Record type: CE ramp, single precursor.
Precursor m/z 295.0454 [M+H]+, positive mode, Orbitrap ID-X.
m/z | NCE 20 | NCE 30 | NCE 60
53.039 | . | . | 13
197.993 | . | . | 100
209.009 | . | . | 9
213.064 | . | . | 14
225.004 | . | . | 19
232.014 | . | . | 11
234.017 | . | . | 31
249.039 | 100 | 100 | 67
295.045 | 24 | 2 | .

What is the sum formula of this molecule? C11H10ClF3N2O2
Translate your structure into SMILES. O=C(O)C1CCCN1c1ncc(C(F)(F)F)cc1Cl
